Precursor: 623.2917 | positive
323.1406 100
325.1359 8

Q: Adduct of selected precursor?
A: [2M+Na]+
Q: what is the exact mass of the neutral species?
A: 300.1508
Q: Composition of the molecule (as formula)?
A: C14H24N2O3S
Q: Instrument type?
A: Bruker timsTOF Pro 2
Q: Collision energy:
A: 20 eV
Q: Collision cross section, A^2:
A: 259.5
